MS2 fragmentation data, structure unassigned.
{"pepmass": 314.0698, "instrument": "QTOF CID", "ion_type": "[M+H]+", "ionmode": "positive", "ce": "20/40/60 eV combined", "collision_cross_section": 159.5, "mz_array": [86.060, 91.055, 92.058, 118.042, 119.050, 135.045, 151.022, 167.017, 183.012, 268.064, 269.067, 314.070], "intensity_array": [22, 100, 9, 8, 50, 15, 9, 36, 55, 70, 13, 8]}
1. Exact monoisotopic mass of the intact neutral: 313.0620
2. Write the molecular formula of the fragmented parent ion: C13H16NO6S+
3. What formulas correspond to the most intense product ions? 268.064 C12H14NO4S+; 183.012 C8H7O3S+; 91.055 C7H7+
4. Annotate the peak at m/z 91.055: C7H7+
5. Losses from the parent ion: CH2O2 (formic acid (or H2O + CO)) to 268.064
6. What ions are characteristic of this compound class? 91.055 = benzyl/tropylium
7. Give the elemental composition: C13H15NO6S
8. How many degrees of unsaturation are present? 7
9. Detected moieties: carboxylic acid, sulfonamide, benzene ring, morpholine
10. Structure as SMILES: c1cc2c(c(S(=O)(=O)N3CCOC(C(=O)O)C3)c1)OCC2
